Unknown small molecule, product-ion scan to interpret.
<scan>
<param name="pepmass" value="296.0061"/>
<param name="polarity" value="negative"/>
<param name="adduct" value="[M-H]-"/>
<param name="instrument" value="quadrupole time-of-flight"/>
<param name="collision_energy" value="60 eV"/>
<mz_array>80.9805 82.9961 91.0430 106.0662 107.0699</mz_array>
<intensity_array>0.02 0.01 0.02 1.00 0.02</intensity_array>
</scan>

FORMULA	C12H11NO4S2
NAME	5-[(3-methylphenyl)sulfamoyl]thiophene-3-carboxylic acid
SMILES	Cc1cccc(NS(=O)(=O)c2cc(C(=O)O)cs2)c1
